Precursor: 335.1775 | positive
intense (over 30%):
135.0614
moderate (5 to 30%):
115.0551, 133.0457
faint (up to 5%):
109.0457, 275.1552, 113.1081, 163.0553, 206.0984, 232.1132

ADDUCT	[M+H]+
CANDIDATE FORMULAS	C18H23FN2O3 (+2.9 ppm), C14H22N8S (+4.2 ppm), C13H26N4O4S (+8.2 ppm); 39 CHNOPSFCl formulas within 10 ppm
FORMULA	C18H23FN2O3
SMILES	CC(CC(=O)O)N1CCN(C(=O)C2(c3cccc(F)c3)CC2)CC1
NAME	3-{4-[1-(3-fluorophenyl)cyclopropanecarbonyl]piperazin-1-yl}butanoic acid
INSTRUMENT	Bruker timsTOF Pro 2
COLLISION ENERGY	40 eV
CCS	176.9
